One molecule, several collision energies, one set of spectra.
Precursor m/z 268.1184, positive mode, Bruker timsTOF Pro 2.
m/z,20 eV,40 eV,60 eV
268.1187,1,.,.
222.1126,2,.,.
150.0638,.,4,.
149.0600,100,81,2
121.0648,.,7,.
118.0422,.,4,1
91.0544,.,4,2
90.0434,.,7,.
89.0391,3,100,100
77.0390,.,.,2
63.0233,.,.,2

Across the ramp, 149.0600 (C9H9O2+) is the base peak at the low end and 89.0391 (C7H5+) at the high end.
1. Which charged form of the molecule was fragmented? [M+H]+
2. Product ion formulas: 149.0600 C9H9O2+, 89.0391 C7H5+
3. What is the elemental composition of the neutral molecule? C13H17NO5
4. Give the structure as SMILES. COCc1ccc(C(=O)NCC(C)(O)C(=O)O)cc1
